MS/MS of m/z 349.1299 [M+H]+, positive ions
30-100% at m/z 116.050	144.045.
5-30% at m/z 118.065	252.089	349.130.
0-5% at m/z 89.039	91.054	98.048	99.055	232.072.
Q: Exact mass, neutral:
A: 348.1222
Q: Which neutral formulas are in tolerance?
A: C19H16N4O3 (+1.1 ppm), C12H22F2O9 (-1.6 ppm), C11H20F4N4O2S (-4.8 ppm); 89 CHNOPSFCl formulas within 10 ppm
Q: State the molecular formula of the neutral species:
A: C19H16N4O3
Q: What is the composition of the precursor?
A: C19H17N4O3+
Q: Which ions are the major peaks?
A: 252.089 C15H12N2O2+; 144.045 C9H6NO+; 118.065 C8H8N+; 116.050 C8H6N+; 89.039 C7H5+
Q: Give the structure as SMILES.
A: c1cc(NC(=O)c2ccc3cc[nH]c3c2)ccc1OCc1nnc(C)o1
Q: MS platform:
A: Bruker timsTOF Pro 2
Q: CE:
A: 20/40/60 eV combined
Q: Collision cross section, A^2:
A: 190.6
